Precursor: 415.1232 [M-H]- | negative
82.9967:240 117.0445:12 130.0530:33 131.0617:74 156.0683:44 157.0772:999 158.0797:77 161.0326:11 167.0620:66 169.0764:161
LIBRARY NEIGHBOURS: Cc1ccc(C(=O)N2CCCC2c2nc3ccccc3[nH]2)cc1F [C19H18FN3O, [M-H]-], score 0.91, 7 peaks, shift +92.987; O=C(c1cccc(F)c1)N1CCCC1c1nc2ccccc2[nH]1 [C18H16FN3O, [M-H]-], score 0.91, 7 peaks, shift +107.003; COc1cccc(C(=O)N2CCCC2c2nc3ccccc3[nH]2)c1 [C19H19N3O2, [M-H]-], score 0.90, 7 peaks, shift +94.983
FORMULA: C23H20N4O2S
FRAGMENTS: 167.0620 C11H7N2-; 157.0772 C10H9N2-; 131.0617 C8H7N2-; 130.0530 C8H6N2-; 82.9967 C4H3S-
GROUPS: amide; benzene ring; pyrrolidine; thiophene; imidazole
SMILES: O=C(Nc1cccc(C(=O)N2CCCC2c2nc3ccccc3[nH]2)c1)c1cccs1
INSTRUMENT: Bruker timsTOF Pro 2
COLLISION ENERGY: 60 eV
CCS: 199.4
